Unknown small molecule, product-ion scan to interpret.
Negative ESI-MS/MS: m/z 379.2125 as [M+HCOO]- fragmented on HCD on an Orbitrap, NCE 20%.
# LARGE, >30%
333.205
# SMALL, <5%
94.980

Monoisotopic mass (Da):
334.2144
What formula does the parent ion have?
C21H31O6-
Anyone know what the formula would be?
C20H30O4
Total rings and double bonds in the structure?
6
To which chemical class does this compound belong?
Organoheterocyclic compounds / Naphthofurans
Moieties:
lactone; alcohol
Suggested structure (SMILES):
CC1C2=CC(=O)OC2(O)CC2C1CCC1C(C)(C)CCC(O)C21C
What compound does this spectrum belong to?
1,10a-dihydroxy-4,4,7,11b-tetramethyl-1,2,3,4a,5,6,6a,7,11,11a-decahydronaphtho[2,1-f][1]benzofuran-9-one
